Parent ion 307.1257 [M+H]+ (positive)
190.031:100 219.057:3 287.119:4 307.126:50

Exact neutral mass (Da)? 306.1180
Give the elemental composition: C16H16F2N2O2
Formula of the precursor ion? C16H17F2N2O2+
Major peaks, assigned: 287.119 C16H16FN2O2+, 219.057 C11H8FN2O2+, 190.031 C10H5FNO2+
Putative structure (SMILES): CC1CCN(C(=O)c2ncoc2-c2ccccc2F)CC1F
Instrument: Bruker timsTOF Pro 2
Collision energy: 20 eV
Collision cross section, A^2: 161.2
